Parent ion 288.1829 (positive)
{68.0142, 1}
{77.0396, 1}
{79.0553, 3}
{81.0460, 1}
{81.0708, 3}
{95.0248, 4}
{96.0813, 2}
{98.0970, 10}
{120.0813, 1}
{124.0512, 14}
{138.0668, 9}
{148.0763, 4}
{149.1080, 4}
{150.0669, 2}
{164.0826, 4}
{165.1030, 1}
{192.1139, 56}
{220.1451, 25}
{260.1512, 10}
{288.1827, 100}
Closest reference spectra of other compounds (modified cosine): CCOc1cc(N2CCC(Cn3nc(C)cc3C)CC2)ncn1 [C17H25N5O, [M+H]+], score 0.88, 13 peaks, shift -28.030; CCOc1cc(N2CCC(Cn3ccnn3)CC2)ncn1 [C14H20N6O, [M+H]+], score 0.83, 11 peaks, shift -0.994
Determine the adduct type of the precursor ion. [M+H]+
Formula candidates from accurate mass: C15H21N5O (+3.5 ppm), C9H23F2N5O3 (-4.4 ppm), C12H25N5OS (-8.2 ppm); 10 CHNOPSFCl formulas within 10 ppm
Determine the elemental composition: C15H21N5O
Interpreted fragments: 260.1512 C13H18N5O+; 220.1451 C12H18N3O+; 192.1139 C10H14N3O+; 124.0512 C5H6N3O+; 98.0970 C6H12N+
Q: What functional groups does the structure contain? piperidine, pyrazole, pyrimidine
Inferred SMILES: CCOc1cc(N2CCC(Cn3cccn3)CC2)ncn1
Instrument: Bruker timsTOF Pro 2
CE: 20/40/60 eV combined
Collision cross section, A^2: 171.1
